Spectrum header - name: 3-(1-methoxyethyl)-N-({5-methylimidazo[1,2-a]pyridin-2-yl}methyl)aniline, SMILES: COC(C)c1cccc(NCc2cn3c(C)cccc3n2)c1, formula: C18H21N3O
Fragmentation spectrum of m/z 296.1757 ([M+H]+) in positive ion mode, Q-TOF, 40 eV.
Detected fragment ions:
ion 92.0497: 3 [C6H6N+]; ion 117.0450: 5 [C7H5N2+]; ion 119.0608: 10 [C7H7N2+]; ion 145.0767: 100 [C9H9N2+]
Collision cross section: 170.5
